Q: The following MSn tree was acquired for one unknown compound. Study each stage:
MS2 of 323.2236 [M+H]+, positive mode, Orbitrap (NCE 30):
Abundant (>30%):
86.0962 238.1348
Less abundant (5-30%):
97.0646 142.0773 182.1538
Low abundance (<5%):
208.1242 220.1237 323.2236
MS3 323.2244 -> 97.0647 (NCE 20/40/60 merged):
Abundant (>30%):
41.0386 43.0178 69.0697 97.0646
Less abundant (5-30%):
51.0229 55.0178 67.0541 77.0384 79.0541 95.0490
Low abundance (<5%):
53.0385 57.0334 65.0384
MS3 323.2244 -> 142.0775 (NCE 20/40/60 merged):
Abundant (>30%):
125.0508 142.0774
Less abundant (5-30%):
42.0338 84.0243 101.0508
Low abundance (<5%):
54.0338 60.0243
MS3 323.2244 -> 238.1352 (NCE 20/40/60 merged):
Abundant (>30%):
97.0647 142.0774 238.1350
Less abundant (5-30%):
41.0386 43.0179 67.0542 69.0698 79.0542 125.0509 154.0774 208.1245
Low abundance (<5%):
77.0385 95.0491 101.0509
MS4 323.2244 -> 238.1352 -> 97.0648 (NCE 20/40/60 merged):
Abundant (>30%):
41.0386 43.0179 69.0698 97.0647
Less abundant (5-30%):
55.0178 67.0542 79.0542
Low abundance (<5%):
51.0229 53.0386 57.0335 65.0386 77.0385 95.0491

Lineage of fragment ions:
C17H28FN4O+ -(C11H19FN4)-> C6H9O+
C17H28FN4O+ -(C11H19NO)-> C6H9FN3+
C17H28FN4O+ -(C5H11N)-> C12H17FN3O+ -(C6H8FN3)-> C6H9O+
{"formula": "C17H27FN4O", "smiles": "C1CCCN(C2(CNc3nc(C)nc(C)c3F)CCOCC2)C1"}
